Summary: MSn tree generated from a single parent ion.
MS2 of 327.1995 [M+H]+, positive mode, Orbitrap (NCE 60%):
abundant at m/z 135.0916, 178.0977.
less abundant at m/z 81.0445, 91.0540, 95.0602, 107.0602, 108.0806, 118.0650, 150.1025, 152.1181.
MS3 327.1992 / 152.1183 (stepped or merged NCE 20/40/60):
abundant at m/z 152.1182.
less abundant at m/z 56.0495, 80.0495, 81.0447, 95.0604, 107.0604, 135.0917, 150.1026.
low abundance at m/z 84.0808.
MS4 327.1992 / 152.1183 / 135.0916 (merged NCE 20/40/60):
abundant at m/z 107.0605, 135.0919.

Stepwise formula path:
C16H25F2N4O+, minus C8H11F2NO gives C8H14N3+, minus H3N gives C8H11N2+
{"formula": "C16H24F2N4O", "smiles": "O=C(NCC1CCCCC1(F)F)N1CCC(c2cnc[nH]2)CC1"}
